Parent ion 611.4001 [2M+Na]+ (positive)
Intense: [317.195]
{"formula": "C15H26N4O2", "instrument": "Bruker timsTOF Pro 2", "collision_energy": "20 eV", "ccs": "241.1"}
